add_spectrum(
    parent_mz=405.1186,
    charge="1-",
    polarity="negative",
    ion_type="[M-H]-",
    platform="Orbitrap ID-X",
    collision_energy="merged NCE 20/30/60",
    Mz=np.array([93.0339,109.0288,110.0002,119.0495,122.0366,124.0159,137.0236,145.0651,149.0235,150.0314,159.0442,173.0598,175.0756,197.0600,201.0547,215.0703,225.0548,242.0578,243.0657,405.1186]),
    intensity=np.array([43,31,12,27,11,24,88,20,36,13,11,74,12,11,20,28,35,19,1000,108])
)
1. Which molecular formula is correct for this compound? C20H22O9
2. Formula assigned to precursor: C20H21O9-
3. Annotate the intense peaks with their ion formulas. 243.0657 C14H11O4-; 137.0236 C7H5O3-; 93.0339 C6H5O-
4. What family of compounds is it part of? Phenylpropanoids and polyketides > Stilbenes > Stilbene glycosides
5. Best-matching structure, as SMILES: OCC1OC(Oc2c(O)cc(O)cc2C=Cc2ccc(O)cc2)C(O)C(O)C1O
6. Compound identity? tetrahydroxyl diphenylethylene-2-o-glucoside
